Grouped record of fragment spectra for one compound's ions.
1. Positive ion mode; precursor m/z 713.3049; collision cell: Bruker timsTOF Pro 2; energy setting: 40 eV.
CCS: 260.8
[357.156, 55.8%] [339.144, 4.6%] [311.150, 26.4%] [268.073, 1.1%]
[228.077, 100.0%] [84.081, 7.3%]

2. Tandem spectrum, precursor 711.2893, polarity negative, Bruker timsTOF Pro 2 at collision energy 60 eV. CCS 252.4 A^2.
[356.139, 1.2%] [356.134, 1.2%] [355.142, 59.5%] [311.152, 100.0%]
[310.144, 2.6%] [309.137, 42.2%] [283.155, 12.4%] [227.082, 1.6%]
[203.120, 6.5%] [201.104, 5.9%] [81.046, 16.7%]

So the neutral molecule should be 356.1488 from 713.3049 as [2M+H]+; 356.1483 from 711.2893 as [2M-H]-.
State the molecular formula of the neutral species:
C18H20N4O4
Q: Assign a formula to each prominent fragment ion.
from the [2M-H]- precursor, 355.142 C18H19N4O4-; 311.152 C17H19N4O2-; 309.137 C17H17N4O2-; 203.120 C12H15N2O-; 81.046 C4H5N2-
Resolved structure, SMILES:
Cn1cc(C(=O)Nc2cccc(C(=O)N3CCCCC3C(=O)O)c2)cn1
What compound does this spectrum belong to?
1-[3-(1-methyl-1H-pyrazole-4-amido)benzoyl]piperidine-2-carboxylic acid
